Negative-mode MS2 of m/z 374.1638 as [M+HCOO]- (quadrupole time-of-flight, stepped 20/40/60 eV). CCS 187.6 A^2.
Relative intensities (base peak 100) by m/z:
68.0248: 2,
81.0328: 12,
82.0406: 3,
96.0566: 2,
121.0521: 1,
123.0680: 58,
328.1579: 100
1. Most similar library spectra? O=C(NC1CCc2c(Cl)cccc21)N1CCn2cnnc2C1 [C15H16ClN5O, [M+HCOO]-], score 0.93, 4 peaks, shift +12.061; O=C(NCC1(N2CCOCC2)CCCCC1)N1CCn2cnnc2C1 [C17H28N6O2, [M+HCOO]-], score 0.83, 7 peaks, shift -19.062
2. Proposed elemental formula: C17H20FN5O
3. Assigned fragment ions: 328.1579 C17H19FN5O-, 123.0680 C5H7N4-, 81.0328 C5H5O-
4. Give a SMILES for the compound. O=C(NCC1(Cc2ccc(F)cc2)CC1)N1CCn2ncnc2C1
